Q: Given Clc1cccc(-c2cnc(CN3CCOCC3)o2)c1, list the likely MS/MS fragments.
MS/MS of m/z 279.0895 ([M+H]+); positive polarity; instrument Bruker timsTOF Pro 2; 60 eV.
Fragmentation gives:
102.0463 100
100.0760 97 C5H10NO+
101.0387 63
137.0155 47
110.9998 31 C6H4Cl+
138.9958 18
70.0650 17 C4H8N+
75.0220 12 C6H3+
72.0808 11 C4H10N+
74.0167 4 C6H2+
Ion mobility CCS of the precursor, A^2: 168.6
